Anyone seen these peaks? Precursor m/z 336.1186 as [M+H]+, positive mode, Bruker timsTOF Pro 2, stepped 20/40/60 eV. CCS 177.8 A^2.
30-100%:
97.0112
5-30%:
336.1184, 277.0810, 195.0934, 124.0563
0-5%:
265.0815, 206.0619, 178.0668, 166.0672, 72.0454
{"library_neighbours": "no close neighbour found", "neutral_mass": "335.1104", "formula": "C16H18FN3O2S", "fragments": "277.0810 C14H14FN2OS+, 195.0934 C10H12FN2O+, 124.0563 C7H7FN+, 97.0112 C5H5S+", "groups": "amide, aniline nitrogen, benzene ring, thiophene, aryl fluoride", "name": "3-[(4-fluorophenyl)({[(thiophen-2-yl)methyl]carbamoyl}methyl)amino]propanamide", "smiles": "NC(=O)CCN(CC(=O)NCc1cccs1)c1ccc(F)cc1"}
